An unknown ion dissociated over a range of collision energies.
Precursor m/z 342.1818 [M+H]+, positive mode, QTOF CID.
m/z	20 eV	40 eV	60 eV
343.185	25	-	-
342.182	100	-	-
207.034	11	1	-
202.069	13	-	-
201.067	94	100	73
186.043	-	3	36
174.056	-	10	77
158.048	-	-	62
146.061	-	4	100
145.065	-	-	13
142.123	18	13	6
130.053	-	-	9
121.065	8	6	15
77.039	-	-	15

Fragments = 201.067 C11H9N2O2+; 186.043 C10H6N2O2+; 158.048 C9H6N2O+; 142.123 C8H16NO+; 121.065 C8H9O+; 77.039 C6H5+
Formula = C19H23N3O3
Smiles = COc1ccc(-c2n[nH]cc2C(=O)N2CCOC3CCCCC32)cc1
